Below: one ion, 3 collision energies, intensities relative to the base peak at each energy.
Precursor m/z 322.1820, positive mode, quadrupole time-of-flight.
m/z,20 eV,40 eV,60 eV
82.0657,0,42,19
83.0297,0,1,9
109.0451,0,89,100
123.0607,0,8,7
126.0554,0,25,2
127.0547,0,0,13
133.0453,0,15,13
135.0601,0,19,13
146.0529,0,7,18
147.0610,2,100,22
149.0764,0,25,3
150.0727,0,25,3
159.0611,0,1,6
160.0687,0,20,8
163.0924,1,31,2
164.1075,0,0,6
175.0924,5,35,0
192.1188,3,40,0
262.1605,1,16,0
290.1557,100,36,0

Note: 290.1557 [C17H21FNO2+] is the top peak at low CE, replaced by 109.0451 [C7H6F+] once the energy is high.
Ionized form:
[M+H]+
Which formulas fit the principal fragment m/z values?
290.1557 C17H21FNO2+, 262.1605 C16H21FNO+, 192.1188 C12H15FN+, 175.0924 C12H12F+, 163.0924 C11H12F+, 160.0687 C11H9F+, 150.0727 C9H9FN+, 149.0764 C10H10F+
What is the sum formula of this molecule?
C18H24FNO3
What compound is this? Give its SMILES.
COC(C(=O)N1CCC(O)(Cc2cccc(F)c2)CC1)C1CC1
